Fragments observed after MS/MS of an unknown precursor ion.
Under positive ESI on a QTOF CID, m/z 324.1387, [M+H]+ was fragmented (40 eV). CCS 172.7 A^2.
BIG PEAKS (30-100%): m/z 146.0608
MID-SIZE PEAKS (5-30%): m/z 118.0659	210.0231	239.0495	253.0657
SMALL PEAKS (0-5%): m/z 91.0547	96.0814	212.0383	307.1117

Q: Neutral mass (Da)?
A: 323.1304
Q: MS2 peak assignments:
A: 253.0657 C11H13N2O3S+, 239.0495 C10H11N2O3S+, 210.0231 C9H8NO3S+, 146.0608 C9H8NO+, 118.0659 C8H8N+
Q: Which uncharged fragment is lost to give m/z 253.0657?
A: C4H9N
Q: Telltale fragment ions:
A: 91.0547 = benzyl/tropylium
Q: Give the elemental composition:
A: C15H21N3O3S
Q: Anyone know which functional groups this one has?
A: lactam; primary amine; sulfonamide; benzene ring; piperidine
Q: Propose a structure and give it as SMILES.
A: CC1CC(N)CCN1S(=O)(=O)c1ccc2c(c1)C(=O)NCC2
Q: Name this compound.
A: 7-[(4-amino-2-methylpiperidin-1-yl)sulfonyl]-1,2,3,4-tetrahydroisoquinolin-1-one
